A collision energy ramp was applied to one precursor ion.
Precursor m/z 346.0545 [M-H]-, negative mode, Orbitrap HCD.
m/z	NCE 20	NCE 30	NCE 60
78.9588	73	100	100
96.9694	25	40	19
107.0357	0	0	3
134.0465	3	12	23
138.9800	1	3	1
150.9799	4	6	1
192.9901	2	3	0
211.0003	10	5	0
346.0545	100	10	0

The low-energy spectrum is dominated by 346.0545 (C10H13N5O7P-), the high-energy spectrum by 78.9588 (O3P-).
{"fragments": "96.9694 H2O4P-; 78.9588 O3P-", "formula": "C10H14N5O7P", "class": "Purine ribonucleotides", "np_class": "Carbohydrates / Nucleosides / Purine nucleos(t)ides", "smiles": "C1(O)C(O)C(COP(=O)(O)O)OC1n1cnc2c(N)ncnc21", "name": "5'-adenylic acid", "reported_from": "Homo sapiens, Caenorhabditis elegans, Phaseolus vulgaris, Arabidopsis thaliana"}
